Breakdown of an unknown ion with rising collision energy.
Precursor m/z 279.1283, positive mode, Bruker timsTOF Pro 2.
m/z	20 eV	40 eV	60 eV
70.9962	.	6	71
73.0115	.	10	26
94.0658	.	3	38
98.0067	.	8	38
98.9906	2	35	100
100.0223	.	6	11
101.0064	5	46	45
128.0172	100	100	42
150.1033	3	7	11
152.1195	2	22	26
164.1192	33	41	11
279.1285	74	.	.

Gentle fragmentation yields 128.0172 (C5H6NOS+) as the main ion, while stronger fragmentation makes 98.9906 (C4H3OS+) the main ion.
Q: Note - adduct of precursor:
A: [M+H]+
Q: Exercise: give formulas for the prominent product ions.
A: 164.1192 C9H14N3+; 152.1195 C8H14N3+; 150.1033 C8H12N3+; 128.0172 C5H6NOS+; 100.0223 C4H6NS+; 98.9906 C4H3OS+; 98.0067 C4H4NS+
Q: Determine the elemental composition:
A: C13H18N4OS
Q: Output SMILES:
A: CCc1cc(C)nc(N(C)Cc2csnc2OC)n1
